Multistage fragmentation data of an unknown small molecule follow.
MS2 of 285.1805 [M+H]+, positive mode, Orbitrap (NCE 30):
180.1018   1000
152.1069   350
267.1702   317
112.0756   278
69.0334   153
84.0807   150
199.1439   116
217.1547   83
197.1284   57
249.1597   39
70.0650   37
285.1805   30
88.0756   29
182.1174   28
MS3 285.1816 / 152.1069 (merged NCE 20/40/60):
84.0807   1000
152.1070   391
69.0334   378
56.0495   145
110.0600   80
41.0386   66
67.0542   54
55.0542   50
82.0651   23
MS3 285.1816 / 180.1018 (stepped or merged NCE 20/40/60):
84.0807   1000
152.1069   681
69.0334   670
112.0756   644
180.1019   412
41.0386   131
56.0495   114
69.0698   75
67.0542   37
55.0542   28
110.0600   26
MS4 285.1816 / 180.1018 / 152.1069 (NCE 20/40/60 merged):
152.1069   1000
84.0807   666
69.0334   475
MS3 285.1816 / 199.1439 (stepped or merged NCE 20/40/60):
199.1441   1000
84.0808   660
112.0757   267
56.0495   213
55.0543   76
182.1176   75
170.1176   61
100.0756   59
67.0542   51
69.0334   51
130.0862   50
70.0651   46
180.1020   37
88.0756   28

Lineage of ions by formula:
C14H25N2O4+, minus C5H11NO3 gives C9H14NO+
C14H25N2O4+, minus C4H11NO2 gives C10H14NO2+, minus CO gives C9H14NO+
C14H25N2O4+, minus C4H6O2 gives C10H19N2O2+
Which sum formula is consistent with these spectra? C14H24N2O4. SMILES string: CC(O)(CO)CNC(=O)C1CCCN(C(=O)C2CC2)C1.
